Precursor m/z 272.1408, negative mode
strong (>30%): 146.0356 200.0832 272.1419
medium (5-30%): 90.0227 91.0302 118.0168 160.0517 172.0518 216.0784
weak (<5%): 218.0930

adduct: [M-H]-
neutral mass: 273.1477
formula: C15H19N3O2
fragments: 200.0832 C11H10N3O-; 146.0356 C7H4N3O-; 118.0168 C6H2N2O-
smiles: N#Cc1cc(C(=O)N2CCCC(OCC3CC3)C2)c[nH]1
name: 4-[3-(cyclopropylmethoxy)piperidine-1-carbonyl]-1H-pyrrole-2-carbonitrile
instrument: Bruker timsTOF Pro 2
collision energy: 40 eV
ccs: 168.9
